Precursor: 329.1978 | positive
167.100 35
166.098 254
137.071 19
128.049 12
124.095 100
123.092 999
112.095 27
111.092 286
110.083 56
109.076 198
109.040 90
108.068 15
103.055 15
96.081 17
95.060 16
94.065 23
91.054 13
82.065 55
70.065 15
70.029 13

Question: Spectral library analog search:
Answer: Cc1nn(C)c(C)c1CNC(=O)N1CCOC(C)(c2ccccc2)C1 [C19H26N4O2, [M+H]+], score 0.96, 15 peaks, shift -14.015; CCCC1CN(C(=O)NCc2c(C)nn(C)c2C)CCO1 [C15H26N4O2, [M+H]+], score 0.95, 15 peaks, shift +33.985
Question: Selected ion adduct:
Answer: [M+H]+
Question: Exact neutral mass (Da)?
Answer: 328.1899
Question: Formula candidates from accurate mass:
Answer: C15H25FN4O3 (-1.7 ppm), C18H24N4O2 (+1.8 ppm), C13H25ClN8 (+4.4 ppm), C14H30ClFN2O3 (-7.2 ppm); 29 CHNOPSFCl formulas within 10 ppm
Question: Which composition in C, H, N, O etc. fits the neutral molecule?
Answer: C18H24N4O2
Question: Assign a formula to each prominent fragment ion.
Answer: 166.098 C8H12N3O+, 123.092 C7H11N2+, 111.092 C6H11N2+, 109.076 C6H9N2+, 109.040 C5H5N2O+
Question: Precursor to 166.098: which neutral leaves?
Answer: C10H13NO
Question: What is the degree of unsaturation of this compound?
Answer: 9
Question: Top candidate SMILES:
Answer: Cc1nn(C)c(C)c1CNC(=O)N1CCOC(c2ccccc2)C1
Question: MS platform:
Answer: Bruker timsTOF Pro 2
Question: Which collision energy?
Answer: 60 eV
Question: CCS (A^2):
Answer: 186.1
